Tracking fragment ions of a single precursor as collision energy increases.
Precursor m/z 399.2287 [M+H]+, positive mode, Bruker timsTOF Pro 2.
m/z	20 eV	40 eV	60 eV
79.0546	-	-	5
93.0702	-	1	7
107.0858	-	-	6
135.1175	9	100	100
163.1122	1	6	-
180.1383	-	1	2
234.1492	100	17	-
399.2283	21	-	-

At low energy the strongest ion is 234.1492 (C14H20NO2+), but at high energy 135.1175 (C10H15+) outgrows it.
{"formula": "C23H30N2O4", "smiles": "COC(=O)c1ccc(C)c(NC(=O)CCNC(=O)C23CC4CC(CC(C4)C2)C3)c1", "name": "methyl 3-{3-[(adamantan-1-yl)formamido]propanamido}-4-methylbenzoate"}
